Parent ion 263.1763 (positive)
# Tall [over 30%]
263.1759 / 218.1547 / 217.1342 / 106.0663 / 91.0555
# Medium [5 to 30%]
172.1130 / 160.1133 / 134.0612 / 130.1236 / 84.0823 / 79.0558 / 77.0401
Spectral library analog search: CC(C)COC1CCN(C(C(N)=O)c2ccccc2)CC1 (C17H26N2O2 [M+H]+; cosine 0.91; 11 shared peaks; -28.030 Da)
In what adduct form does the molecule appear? [M+H]+
Possible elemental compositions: C15H22N2O2 (+3.4 ppm), C10H23ClN6 (+6.7 ppm), C8H19FN8O (+9.3 ppm); 8 CHNOPSFCl formulas within 10 ppm
Which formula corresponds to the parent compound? C15H22N2O2
Identify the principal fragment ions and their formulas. 218.1547 C14H20NO+, 217.1342 C13H17N2O+, 172.1130 C12H14N+, 160.1133 C11H14N+, 134.0612 C8H8NO+, 106.0663 C7H8N+, 91.0555 C7H7+, 79.0558 C6H7+
Tentative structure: CCOC1CCN(C(C(N)=O)c2ccccc2)CC1
What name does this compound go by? 2-(4-ethoxypiperidin-1-yl)-2-phenylacetamide
Instrument: Bruker timsTOF Pro 2
Collision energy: 20/40/60 eV combined
CCS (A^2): 161.1
